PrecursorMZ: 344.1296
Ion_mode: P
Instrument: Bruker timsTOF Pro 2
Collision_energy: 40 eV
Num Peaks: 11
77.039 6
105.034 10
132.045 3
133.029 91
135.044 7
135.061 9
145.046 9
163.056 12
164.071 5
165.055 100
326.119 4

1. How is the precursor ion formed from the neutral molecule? [M+H]+
2. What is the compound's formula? C19H18FNO4
3. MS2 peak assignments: 163.056 C10H8FO+; 145.046 C10H6F+; 135.061 C9H8F+; 135.044 C8H7O2+; 133.029 C8H5O2+
4. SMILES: COc1ccc(CNC(=O)C2CC2c2cccc(F)c2)cc1C(=O)O
